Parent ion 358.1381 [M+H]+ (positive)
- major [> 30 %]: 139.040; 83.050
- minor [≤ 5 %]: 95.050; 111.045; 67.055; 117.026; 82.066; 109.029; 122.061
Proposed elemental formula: C16H18F3N3O3
Top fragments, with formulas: 139.040 C7H7O3+; 111.045 C6H7O2+; 95.050 C6H7O+; 83.050 C5H7O+
Contained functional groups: amide; alcohol; piperidine; furan; pyrazole; trifluoromethyl
Tentative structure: C1CN(C(=O)c2oc(CO)cc2C)CCC1n1ccc(C(F)(F)F)n1
Which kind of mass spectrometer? Bruker timsTOF Pro 2
Collision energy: 60 eV
Collision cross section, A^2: 173.0
